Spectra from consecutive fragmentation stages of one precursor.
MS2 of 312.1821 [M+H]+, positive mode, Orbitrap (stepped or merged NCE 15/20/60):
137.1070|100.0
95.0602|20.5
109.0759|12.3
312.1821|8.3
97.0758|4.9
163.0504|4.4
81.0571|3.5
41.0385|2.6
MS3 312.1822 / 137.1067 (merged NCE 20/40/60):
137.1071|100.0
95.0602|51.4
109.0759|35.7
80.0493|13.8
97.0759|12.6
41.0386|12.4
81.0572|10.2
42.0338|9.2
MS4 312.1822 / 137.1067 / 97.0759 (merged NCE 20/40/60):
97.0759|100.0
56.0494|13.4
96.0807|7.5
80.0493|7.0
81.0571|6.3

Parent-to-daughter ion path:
C17H22N5O+, minus C9H9N3O gives C8H13N2+, minus C3H4 gives C5H9N2+
Formula: C17H21N5O
Smiles: CCCn1nc(C)cc1CN(C)C(=O)c1cn2ccccc2n1
